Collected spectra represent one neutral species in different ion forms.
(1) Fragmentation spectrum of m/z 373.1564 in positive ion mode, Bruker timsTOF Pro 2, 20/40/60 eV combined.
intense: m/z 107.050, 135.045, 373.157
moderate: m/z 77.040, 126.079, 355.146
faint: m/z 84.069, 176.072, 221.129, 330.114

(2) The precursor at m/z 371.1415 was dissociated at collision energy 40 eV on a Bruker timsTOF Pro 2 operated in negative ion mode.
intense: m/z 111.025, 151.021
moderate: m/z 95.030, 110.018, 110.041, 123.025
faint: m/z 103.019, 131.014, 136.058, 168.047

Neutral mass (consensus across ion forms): 372.1491 from 373.1564 as [M+H]+; 372.1488 from 371.1415 as [M-H]-
{"formula": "C20H21FN2O4", "fragments": "from the [M+H]+ precursor, 355.146 C20H20FN2O3+, 330.114 C18H17FNO4+, 126.079 C6H10N2O+, 84.069 C4H8N2+", "smiles": "O=C(O)c1ccc(CN2CCN(C(=O)COc3ccc(F)cc3)CC2)cc1", "name": "4-({4-[2-(4-fluorophenoxy)acetyl]piperazin-1-yl}methyl)benzoic acid"}
